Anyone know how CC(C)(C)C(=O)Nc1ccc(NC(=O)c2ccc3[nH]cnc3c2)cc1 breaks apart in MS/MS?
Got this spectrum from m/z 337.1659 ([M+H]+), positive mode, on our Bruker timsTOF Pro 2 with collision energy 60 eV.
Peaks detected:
large (30-100%): m/z 117.0458 [C7H5N2+] 145.0407 [C8H5N2O+]
medium (5-30%): m/z 90.0348 [C6H4N+] 119.0613 [C7H7N2+]
small (0-5%): m/z 92.0501 [C6H6N+] 108.0687 [C6H8N2+]
CCS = 181.0
